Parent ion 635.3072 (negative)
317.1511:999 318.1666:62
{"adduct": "[2M-H]-", "formula": "C17H22N2O4", "fragments": "317.1511 C17H21N2O4-", "groups": "carboxylic acid, amide, tertiary amine, benzene ring, morpholine", "smiles": "CN(CC(=O)O)CC1CN(C(=O)C2Cc3ccccc32)CCO1", "instrument": "Bruker timsTOF Pro 2", "collision_energy": "20 eV", "ccs": "242.4"}
